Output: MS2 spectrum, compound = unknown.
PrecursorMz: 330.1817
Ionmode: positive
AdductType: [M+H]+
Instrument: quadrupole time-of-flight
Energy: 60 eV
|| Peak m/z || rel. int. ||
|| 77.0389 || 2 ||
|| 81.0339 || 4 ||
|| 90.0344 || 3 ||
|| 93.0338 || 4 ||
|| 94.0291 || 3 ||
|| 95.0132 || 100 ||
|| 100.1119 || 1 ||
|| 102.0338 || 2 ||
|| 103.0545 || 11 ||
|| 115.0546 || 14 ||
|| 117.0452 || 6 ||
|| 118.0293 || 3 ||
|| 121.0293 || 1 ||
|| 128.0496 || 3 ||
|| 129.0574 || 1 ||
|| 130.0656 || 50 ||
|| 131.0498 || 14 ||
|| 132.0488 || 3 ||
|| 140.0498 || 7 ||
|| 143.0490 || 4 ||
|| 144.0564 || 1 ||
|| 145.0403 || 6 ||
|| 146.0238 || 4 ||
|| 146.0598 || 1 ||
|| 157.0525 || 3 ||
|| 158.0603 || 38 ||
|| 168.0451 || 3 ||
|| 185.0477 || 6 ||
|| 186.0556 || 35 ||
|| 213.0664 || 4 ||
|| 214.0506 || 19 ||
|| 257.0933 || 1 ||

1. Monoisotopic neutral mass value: 329.1739
2. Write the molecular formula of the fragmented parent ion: C18H24N3O3+
3. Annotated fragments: 214.0506 C12H8NO3+, 186.0556 C11H8NO2+, 185.0477 C11H7NO2+, 158.0603 C10H8NO+, 140.0498 C10H6N+, 131.0498 C9H7O+, 130.0656 C9H8N+, 95.0132 C5H3O2+
4. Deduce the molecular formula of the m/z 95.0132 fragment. C5H3O2+
5. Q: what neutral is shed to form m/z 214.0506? C6H16N2
6. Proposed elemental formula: C18H23N3O3
7. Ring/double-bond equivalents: 9
8. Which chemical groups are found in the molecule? amide, tertiary amine, benzene ring, furan
9. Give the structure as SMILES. CCN(CC)CCNC(=O)c1cccc(NC(=O)c2ccco2)c1
